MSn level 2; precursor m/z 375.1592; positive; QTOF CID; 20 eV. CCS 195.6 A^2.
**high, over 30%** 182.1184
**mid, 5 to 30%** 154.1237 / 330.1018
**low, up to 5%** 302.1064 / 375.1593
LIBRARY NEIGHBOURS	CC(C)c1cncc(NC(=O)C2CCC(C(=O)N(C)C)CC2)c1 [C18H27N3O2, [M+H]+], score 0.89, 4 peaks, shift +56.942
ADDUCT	[M+H]+
FORMULA	C19H23ClN4O2
SMILES	CN(C)C(=O)C1CCC(C(=O)Nc2ccc(Cl)cc2-n2cccn2)CC1
